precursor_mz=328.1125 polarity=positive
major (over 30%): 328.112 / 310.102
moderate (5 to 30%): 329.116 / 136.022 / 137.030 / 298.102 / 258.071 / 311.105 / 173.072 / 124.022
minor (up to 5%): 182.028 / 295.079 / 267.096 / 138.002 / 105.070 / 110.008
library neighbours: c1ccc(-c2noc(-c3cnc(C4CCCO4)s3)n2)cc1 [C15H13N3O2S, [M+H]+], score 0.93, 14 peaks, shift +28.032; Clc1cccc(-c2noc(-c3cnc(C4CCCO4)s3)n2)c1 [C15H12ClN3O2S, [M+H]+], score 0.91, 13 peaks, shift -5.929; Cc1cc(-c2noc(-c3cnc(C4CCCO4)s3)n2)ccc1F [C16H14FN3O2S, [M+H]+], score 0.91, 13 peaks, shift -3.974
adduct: [M+H]+
formula: C17H17N3O2S
fragments: 310.102 C17H16N3OS+; 137.030 C7H7NS+; 136.022 C7H6NS+
rdbe: 11
smiles: c1(-c2cnc(C3CCCO3)s2)nc(-c2ccc(CC)cc2)no1
name: 3-(4-ethylphenyl)-5-[2-(oxolan-2-yl)-1,3-thiazol-5-yl]-1,2,4-oxadiazole
instrument: Bruker timsTOF Pro 2
collision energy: stepped 20/40/60 eV
ccs: 185.9
